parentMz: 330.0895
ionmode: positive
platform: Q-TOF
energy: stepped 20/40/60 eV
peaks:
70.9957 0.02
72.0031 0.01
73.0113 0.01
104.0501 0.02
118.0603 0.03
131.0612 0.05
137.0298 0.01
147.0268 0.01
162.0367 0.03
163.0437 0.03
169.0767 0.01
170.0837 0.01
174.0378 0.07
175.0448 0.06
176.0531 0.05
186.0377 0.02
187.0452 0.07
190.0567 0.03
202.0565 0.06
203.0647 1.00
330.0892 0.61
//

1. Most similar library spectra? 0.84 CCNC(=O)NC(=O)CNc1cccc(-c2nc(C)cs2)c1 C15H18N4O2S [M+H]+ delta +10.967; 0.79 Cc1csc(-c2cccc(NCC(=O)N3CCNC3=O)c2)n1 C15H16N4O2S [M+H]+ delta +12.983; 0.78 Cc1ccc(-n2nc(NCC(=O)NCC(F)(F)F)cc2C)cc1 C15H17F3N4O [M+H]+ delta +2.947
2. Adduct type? [M+H]+
3. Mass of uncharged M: 329.0810
4. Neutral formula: C14H14F3N3OS
5. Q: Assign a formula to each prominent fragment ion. 187.0452 C11H9NS+, 176.0531 C10H10NS+, 175.0448 C10H9NS+, 162.0367 C9H8NS+
6. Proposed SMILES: Cc1csc(-c2cccc(NCC(=O)NCC(F)(F)F)c2)n1
